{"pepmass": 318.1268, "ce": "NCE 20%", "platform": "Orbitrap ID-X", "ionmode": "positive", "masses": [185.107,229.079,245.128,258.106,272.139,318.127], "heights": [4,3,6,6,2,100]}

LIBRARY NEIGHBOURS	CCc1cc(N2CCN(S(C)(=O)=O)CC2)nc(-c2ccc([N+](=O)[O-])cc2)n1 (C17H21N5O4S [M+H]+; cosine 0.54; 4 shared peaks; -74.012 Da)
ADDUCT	[M+H]+
FORMULA	C16H19N3O2S
FRAGMENTS	258.106 C14H16N3S+; 229.079 C13H13N2S+; 185.107 C12H13N2+
GROUPS	amide, methoxy, thioether, benzene ring, pyrazole
SMILES	C(=O)(COC)Nc1c2c(nn1-c1ccc(C)cc1C)CSC2
